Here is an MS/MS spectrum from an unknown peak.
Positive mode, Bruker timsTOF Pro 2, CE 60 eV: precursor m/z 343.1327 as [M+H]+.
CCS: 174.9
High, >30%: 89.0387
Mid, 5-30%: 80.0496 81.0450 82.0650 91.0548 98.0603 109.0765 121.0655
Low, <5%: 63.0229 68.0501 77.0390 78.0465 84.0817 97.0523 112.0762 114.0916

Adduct [M+H]+ -> M = 343.1327 - 1.0073 = 342.1254 Da
Mass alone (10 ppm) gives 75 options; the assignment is C15H22N2O5S, error +1.4 ppm, RDBE 6.
Going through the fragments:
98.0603 C5H8NO+, loss of C10H15NO4S
91.0548 C7H7+, loss of C8H16N2O5S; benzyl/tropylium
89.0387 C7H5+, loss of C8H18N2O5S
81.0450 C4H5N2+, loss of C11H18O5S
80.0496 C5H6N+, loss of C10H17NO5S
Substructure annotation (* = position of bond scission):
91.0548 *Cc1cccc(*)c1
89.0387 *Cc1cccc(*)c1
Compound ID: 2-(methoxymethyl)-1-[3-(methoxymethyl)benzenesulfonyl]pyrrolidine-2-carboxamide; molecular formula C15H22N2O5S; SMILES COCc1cccc(S(=O)(=O)N2CCCC2(COC)C(N)=O)c1
